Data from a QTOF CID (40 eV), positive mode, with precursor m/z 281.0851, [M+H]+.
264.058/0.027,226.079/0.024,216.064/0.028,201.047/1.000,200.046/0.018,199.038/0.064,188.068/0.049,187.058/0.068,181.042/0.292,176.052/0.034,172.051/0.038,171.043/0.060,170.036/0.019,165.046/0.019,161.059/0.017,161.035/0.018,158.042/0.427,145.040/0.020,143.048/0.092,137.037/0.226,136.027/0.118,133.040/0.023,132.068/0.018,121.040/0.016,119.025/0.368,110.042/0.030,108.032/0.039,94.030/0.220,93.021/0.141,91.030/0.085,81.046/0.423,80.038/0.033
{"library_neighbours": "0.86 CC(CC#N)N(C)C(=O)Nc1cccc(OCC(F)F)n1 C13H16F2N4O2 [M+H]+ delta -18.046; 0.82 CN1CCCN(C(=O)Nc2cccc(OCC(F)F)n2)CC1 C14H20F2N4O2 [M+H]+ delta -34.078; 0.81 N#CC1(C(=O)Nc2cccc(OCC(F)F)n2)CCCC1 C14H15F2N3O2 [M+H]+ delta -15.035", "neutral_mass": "280.0772", "formula": "C12H10F2N4O2", "rdbe": "9", "name": "N-[6-(2,2-difluoroethoxy)pyridin-2-yl]pyridazine-4-carboxamide", "smiles": "c1cc(NC(=O)c2ccnnc2)nc(OCC(F)F)c1"}
